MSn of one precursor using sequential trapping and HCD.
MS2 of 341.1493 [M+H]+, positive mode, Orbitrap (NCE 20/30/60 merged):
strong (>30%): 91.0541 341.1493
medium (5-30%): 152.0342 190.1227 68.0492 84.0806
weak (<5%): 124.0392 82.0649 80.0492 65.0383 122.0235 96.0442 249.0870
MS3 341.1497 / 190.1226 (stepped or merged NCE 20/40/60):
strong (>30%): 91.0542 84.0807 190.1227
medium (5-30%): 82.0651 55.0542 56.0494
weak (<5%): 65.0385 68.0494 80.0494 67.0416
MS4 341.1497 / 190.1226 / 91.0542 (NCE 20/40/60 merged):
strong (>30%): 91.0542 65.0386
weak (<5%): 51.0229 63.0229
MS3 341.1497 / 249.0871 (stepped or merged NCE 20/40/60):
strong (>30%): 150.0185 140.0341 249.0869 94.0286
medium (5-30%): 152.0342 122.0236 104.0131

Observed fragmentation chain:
C19H21N2O4+, minus C7H5NO3 gives C12H16NO+, minus C5H9NO gives C7H7+
C19H21N2O4+, minus C7H8 gives C12H13N2O4+
Q: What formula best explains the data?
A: C19H20N2O4
Q: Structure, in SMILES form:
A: c1(COCC2CCN(C(=O)c3cncc(C(=O)O)c3)C2)ccccc1
